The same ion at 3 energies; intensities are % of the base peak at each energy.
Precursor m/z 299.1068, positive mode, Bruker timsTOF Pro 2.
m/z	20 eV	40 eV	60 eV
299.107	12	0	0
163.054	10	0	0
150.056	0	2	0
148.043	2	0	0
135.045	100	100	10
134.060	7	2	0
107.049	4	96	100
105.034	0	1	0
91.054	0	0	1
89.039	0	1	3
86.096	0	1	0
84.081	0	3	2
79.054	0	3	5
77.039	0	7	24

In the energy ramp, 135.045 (C8H7O2+) starts as the base peak and 107.049 (C7H7O+) ends as it.
adduct	[M+H]+
fragments	135.045 C8H7O2+, 107.049 C7H7O+, 77.039 C6H5+
formula	C13H18N2O4S
smiles	O=C(O)c1ccc(CNS(=O)(=O)N2CCC(C)C2)cc1
